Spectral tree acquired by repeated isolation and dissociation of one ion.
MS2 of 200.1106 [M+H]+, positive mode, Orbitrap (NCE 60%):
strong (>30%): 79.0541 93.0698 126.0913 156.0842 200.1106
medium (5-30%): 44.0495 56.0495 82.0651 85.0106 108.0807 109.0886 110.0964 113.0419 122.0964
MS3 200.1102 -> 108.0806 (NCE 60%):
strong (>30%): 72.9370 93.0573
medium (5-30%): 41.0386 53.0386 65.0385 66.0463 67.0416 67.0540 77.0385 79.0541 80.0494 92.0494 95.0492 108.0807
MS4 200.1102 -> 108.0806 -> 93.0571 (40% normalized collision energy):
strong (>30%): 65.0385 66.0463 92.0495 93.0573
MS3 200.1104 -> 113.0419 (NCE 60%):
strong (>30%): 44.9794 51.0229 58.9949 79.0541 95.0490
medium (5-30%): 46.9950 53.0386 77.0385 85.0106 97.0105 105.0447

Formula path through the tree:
C10H18NOS+ -(C3H8OS)-> C7H10N+ -(CH3)-> C6H7N+
C10H18NOS+ -(C4H9NO)-> C6H9S+
- Assigned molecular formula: C10H17NOS
- State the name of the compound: Cevimeline
- Connectivity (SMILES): CC1OC2(CS1)CN1CCC2CC1
